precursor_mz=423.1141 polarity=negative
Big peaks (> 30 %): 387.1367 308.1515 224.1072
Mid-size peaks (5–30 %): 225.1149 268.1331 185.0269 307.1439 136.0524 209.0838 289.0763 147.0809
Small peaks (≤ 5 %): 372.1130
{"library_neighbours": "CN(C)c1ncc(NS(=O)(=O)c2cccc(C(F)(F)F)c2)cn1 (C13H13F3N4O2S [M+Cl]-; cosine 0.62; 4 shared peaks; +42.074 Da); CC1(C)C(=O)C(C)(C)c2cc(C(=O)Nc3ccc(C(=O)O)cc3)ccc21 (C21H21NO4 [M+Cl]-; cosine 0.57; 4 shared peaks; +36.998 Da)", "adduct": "[M+Cl]-", "candidate_formulas": "C13H21FN8O3S (+1.5 ppm), C20H24N2O4S (-2.5 ppm), C12H26ClFN6O3S (-3.3 ppm), C20H30ClFS2 (-3.7 ppm), C16H26ClN4O3P (+4.1 ppm); 67 CHNOPSFCl formulas within 5 ppm", "formula": "C20H24N2O4S", "fragments": "387.1367 C20H23N2O4S-; 372.1130 C19H20N2O4S-; 185.0269 C8H9O3S-", "smiles": "COc1c(C)cc(S(=O)(=O)Nc2ccc(CC(=O)NC3CC3)cc2)cc1C", "instrument": "Orbitrap ID-X, MSn scans merged into one pseudo-MS2", "collision_energy": "stepped or merged NCE 15/20/40/60"}
